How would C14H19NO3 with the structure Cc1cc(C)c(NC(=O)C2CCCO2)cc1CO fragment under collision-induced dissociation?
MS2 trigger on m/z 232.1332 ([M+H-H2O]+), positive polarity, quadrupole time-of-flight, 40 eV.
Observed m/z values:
| m/z | rel. int. |
|---|---|
| 71.050 | 34 |
| 79.055 | 13 |
| 91.055 | 38 |
| 105.071 | 23 |
| 107.086 | 41 |
| 115.055 | 16 |
| 117.058 | 14 |
| 118.066 | 14 |
| 119.074 | 25 |
| 132.081 | 23 |
| 133.089 | 16 |
| 134.097 | 100 |
| 144.082 | 20 |
| 146.061 | 21 |
| 161.084 | 22 |
| 183.105 | 17 |
